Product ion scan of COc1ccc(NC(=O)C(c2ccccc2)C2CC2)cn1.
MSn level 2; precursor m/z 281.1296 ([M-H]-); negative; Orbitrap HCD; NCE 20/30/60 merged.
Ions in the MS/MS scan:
over 30%:
131.086 [C10H11-] 281.130 [C17H17N2O2-]
5 to 30%:
108.032 [C5H4N2O-] 135.019 [C6H3N2O2-]
up to 5%:
123.056 [C6H7N2O-]
